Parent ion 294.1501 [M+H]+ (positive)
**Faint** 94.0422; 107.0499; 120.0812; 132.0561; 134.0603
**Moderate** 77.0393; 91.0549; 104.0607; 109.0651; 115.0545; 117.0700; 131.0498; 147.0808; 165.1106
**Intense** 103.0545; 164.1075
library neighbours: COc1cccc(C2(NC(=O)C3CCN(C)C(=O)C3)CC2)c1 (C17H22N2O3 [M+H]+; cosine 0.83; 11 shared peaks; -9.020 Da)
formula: C19H19NO2
diagnostic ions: 91.0549 = benzyl/tropylium; 77.0393 = phenyl
smiles: COc1ccc(C2(NC(=O)C3Cc4ccccc43)CC2)cc1
name: N-[1-(4-methoxyphenyl)cyclopropyl]bicyclo[4.2.0]octa-1,3,5-triene-7-carboxamide
instrument: Bruker timsTOF Pro 2
collision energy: stepped 20/40/60 eV
